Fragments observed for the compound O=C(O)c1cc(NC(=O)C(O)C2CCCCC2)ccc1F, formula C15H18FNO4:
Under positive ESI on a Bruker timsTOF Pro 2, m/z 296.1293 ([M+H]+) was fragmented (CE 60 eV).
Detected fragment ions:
|Peak|m/z|rel. int.|
|---|---|---|
|1|78.0346|476|
|2|79.0555|246|
|3|80.0141|309|
|4|83.0302|387|
|5|95.0861|296|
|6|106.0294|904|
|7|134.0243|1000|
|8|154.0308|382|
